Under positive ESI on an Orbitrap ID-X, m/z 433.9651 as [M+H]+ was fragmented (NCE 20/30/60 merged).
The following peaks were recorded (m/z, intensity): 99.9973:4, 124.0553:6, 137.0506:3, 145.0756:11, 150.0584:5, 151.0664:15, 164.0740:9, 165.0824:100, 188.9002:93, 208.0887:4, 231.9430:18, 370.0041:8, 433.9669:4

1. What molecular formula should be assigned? C14H13BrFN3O3S2
2. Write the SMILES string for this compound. CN1c2ccc(F)cc2N(CCNC(=O)c2cc(Br)cs2)S1(=O)=O
